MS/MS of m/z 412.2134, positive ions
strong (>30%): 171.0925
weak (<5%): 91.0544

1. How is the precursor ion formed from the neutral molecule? [M+H]+
2. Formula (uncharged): C25H25N5O
3. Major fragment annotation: 171.0925 C11H11N2+, 91.0544 C7H7+
4. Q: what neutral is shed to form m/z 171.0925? C14H15N3O
5. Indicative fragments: 91.0544 = benzyl/tropylium
6. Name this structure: N-[(1-benzyl-1H-pyrazol-4-yl)methyl]-3-cyclopropyl-N-methyl-1-phenyl-1H-pyrazole-5-carboxamide
7. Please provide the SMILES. CN(Cc1cnn(Cc2ccccc2)c1)C(=O)c1cc(C2CC2)nn1-c1ccccc1
8. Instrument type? Bruker timsTOF Pro 2
9. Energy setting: 20 eV
10. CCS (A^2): 199.4
